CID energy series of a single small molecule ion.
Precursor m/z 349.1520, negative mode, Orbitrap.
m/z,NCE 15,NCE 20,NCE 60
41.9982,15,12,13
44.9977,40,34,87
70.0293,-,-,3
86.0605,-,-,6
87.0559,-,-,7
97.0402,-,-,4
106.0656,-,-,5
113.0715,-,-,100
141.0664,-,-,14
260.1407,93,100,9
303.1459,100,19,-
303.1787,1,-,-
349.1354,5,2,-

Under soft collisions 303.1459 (C15H19N4O3-) leads; under hard collisions 113.0715 (C5H9N2O-) leads.
Question: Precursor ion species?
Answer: [M+HCOO]-
Question: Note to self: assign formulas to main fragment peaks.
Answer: 303.1459 C15H19N4O3-; 260.1407 C14H18N3O2-; 141.0664 C6H9N2O2-; 113.0715 C5H9N2O-; 41.9982 CNO-
Question: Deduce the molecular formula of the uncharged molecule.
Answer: C15H20N4O3
Question: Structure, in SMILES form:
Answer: Cc1ccc(N2CCC(NC(=O)C(C)NC(N)=O)C2=O)cc1
